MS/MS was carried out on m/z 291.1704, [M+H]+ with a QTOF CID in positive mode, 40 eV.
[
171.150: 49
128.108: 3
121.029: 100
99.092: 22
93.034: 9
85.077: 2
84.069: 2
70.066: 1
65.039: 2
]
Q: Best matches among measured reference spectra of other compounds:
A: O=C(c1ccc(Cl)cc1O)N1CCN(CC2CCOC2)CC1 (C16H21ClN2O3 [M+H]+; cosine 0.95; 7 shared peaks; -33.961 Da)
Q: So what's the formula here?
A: C16H22N2O3
Q: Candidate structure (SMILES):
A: O=C(c1ccccc1O)N1CCN(CC2CCOC2)CC1
Q: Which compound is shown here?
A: 2-{4-[(oxolan-3-yl)methyl]piperazine-1-carbonyl}phenol
